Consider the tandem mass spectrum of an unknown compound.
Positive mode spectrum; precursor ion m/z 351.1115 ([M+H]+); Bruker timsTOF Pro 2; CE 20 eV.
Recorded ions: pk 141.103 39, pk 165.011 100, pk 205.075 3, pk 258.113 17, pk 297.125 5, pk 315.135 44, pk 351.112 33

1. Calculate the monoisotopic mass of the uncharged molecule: 350.1033
2. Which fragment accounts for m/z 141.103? C7H13N2O+
3. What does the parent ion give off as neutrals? ClH (hydrogen chloride) to 315.135
4. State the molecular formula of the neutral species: C17H19ClN2O4
5. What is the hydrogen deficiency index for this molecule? 9
6. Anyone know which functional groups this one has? carboxylic acid; amide; tertiary amine; benzene ring; piperidine; furan; aryl chloride
7. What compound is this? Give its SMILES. CNC(=O)C1CCC(C(=O)O)N(Cc2c(Cl)oc3ccccc23)C1
